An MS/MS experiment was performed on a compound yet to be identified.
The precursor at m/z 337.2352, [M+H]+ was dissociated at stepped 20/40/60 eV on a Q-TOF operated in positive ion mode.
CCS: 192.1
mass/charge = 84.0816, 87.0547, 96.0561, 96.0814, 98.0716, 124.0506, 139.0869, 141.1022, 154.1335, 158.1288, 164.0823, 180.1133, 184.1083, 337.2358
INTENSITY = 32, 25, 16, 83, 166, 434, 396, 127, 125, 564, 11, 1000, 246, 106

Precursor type [M+H]+; M(neutral) = 337.2352 - 1.0073 = 336.2279 Da.
At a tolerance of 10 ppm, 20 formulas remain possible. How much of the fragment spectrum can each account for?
C16H28N6O2 +1.6 ppm, 100%
C11H29ClN10 +4.2 ppm, 87%
C20H32O4 -6.4 ppm, 79%
C14H27F3N6 +8.9 ppm, 92%
C11H26F2N10 -9.1 ppm, 79%
Alternative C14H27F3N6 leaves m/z 184.1083 unexplained; C16H28N6O2 annotates it as C8H14N3O2+.
Fragments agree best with C16H28N6O2, which has 6 rings plus double bonds and a +1.6 ppm error.
Proposed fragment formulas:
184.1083 C8H14N3O2+, loss of C8H15N3
180.1133 C9H14N3O+, loss of C7H15N3O
158.1288 C7H16N3O+, loss of C9H13N3O
154.1335 C8H16N3+, loss of C8H13N3O2
141.1022 C7H13N2O+, loss of C9H16N4O
139.0869 C7H11N2O+, loss of C9H18N4O
124.0506 C5H6N3O+, loss of C11H23N3O
98.0716 C4H8N3+, loss of C12H21N3O2
96.0814 C6H10N+, loss of C10H19N5O2
The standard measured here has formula C16H28N6O2 and structure Cn1nc(C(C)(C)C)cc1NC(=O)NC1CCN(CC(N)=O)CC1.
